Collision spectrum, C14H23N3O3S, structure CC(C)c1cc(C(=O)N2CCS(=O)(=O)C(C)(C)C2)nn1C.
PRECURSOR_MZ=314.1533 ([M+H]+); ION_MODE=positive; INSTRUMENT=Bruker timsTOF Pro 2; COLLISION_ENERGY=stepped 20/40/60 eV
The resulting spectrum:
108.069	7	C6H8N2+
136.064	7	C7H8N2O+
151.087	100	C8H11N2O+
314.154	12	C14H24N3O3S+
Collision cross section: 174.5
